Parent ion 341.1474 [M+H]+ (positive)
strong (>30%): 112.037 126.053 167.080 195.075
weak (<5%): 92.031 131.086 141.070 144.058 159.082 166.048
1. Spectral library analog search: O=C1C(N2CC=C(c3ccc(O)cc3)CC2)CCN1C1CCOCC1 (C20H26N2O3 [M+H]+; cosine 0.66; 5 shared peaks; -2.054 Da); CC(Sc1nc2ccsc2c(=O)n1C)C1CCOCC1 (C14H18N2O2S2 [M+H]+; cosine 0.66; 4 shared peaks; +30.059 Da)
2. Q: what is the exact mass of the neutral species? 340.1399
3. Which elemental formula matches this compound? C17H19F3N2O2
4. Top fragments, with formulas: 195.075 C7H10F3N2O+; 167.080 C6H10F3N2+; 126.053 C4H7F3N+
5. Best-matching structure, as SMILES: O=C1C(N2CC=C(c3ccc(O)cc3)CC2)CCN1CC(F)(F)F
6. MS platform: Bruker timsTOF Pro 2
7. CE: 40 eV
8. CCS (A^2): 180.3
